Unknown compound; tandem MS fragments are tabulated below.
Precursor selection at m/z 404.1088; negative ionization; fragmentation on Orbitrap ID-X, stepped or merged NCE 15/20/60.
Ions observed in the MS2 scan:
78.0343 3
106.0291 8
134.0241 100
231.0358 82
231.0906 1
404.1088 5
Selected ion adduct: [M-H]-
State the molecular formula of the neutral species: C22H19N3O3S
Enter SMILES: Cc1ccccc1-c1nnc(COc2ccc(NC(=O)Cc3cccs3)cc2)o1
Identified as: N-(4-{[5-(2-METHYLPHENYL)-1,3,4-OXADIAZOL-2-YL]METHOXY}PHENYL)-2-(THIOPHEN-2-YL)ACETAMIDE
